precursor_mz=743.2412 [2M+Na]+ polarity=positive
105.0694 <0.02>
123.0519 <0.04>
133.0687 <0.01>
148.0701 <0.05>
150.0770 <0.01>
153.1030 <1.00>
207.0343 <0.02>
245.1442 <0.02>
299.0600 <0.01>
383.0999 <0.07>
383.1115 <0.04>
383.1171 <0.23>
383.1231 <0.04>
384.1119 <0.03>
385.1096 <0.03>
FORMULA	C17H20N4O3S
FRAGMENTS	153.1030 C8H13N2O+
SMILES	CCc1nn(C)c(OC)c1CNC(=O)c1nc(-c2ccco2)sc1C
INSTRUMENT	Bruker timsTOF Pro 2
COLLISION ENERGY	60 eV
CCS	254.1
